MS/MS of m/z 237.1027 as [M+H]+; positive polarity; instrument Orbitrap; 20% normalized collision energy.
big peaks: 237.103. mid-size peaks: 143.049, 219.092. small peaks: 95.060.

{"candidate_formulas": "C15H12N2O (+2.0 ppm), C7H13F5N2O (+2.6 ppm), C7H16N4O3S (+4.7 ppm); 5 CHNOPSFCl formulas within 5 ppm", "formula": "C15H12N2O", "fragments": "219.092 C15H11N2+; 143.049 C10H7O+; 95.060 C5H7N2+", "neutral_losses": "H2O (water) to 219.092", "smiles": "O=C1N=C2C=CC=CN2C12Cc1ccccc1C2"}
